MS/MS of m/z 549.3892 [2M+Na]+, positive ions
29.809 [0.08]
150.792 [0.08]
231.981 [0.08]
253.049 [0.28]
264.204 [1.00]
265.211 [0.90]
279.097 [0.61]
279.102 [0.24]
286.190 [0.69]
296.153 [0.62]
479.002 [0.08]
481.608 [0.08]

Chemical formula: C15H25N3O
Instrument: Bruker timsTOF Pro 2
Collision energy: 60 eV
CCS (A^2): 245.0
